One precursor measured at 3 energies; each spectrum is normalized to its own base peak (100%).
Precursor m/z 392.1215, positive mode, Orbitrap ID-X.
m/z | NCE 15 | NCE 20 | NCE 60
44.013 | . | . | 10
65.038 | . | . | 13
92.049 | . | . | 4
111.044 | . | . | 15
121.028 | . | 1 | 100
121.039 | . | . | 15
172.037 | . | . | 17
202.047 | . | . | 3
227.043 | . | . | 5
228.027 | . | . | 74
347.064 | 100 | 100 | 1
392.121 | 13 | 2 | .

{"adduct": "[M+H]+", "formula": "C19H16F3N3O3", "smiles": "c1c(C(=O)Nc2ccc(C(=O)NCC)cc2)oc2nc(C)cc(C(F)(F)F)c12"}
